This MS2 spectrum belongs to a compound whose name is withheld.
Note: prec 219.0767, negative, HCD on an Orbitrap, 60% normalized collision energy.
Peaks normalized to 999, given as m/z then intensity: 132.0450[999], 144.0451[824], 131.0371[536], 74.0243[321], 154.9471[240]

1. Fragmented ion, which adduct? [M-H]-
2. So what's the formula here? C11H12N2O3
3. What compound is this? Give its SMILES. O=C(O)C(N)Cc1c[nH]c2ccc(O)cc12
4. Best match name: 5-hydroxy-L-tryptophan
